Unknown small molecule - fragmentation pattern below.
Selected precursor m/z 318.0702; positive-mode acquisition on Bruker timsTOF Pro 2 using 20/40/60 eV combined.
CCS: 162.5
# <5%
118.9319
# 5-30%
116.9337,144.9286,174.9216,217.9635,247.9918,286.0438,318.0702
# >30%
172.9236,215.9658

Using [M+H]+, the arithmetic 318.0702 - 1.0073 gives 317.0629 Da for M.
The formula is C13H20BrNO3 (+0.8 ppm, RDBE 4).
Candidate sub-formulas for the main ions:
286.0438 C12H17BrNO2+, loss of methanol (CH4O)
247.9918 C8H11BrNO3+, loss of C5H10
215.9658 C7H7BrNO2+, loss of C6H14O
172.9236 C5H2BrO2+, loss of C8H19NO
144.9286 C4H2BrO+, loss of C9H19NO2
116.9337 C3H2Br+, loss of C10H19NO3
Give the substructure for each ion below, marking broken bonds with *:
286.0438 *CCN(C(=O)c1coc(Br)c1)C(CC)CC
247.9918 *N(CCOC)C(=O)c1coc(Br)c1
215.9658 *CCN(*)C(=O)c1coc(Br)c1
172.9236 *C(=O)c1coc(Br)c1
We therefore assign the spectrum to CCC(CC)N(CCOC)C(=O)c1coc(Br)c1, a compound of formula C13H20BrNO3.
